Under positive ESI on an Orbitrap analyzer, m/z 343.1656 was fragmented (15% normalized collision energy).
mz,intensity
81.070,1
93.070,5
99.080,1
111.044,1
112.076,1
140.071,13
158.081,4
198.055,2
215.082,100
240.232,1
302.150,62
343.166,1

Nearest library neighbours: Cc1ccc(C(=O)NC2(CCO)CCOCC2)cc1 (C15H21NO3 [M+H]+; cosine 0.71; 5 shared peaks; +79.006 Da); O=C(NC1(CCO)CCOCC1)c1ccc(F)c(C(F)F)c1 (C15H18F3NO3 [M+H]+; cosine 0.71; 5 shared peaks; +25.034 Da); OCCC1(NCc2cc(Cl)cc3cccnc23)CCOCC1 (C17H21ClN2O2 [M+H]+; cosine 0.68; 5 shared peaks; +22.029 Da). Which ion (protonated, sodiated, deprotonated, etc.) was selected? [M+H]+. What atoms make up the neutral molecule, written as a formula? C19H22N2O4. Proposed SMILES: O=C(NC1(CCO)CCOCC1)c1noc2c1CCc1ccccc1-2.
